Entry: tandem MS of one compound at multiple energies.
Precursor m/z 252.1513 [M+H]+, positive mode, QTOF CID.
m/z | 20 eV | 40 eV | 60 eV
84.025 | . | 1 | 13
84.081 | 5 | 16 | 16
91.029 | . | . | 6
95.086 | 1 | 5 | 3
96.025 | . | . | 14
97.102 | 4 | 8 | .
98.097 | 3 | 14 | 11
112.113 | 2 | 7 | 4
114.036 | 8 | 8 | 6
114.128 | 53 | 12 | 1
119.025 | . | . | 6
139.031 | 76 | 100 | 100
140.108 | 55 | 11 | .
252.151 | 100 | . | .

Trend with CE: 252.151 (C13H19FN3O+) dominant early, 139.031 (C6H4FN2O+) dominant late.
What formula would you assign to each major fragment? 140.108 C8H14NO+, 139.031 C6H4FN2O+, 114.128 C7H16N+, 98.097 C6H12N+, 96.025 C5H3FN+, 84.081 C5H10N+. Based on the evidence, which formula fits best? C13H18FN3O. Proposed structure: CC1CCCN(C(=O)Nc2ccncc2F)CC1. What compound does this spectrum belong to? N-(3-fluoropyridin-4-yl)-4-methylazepane-1-carboxamide.
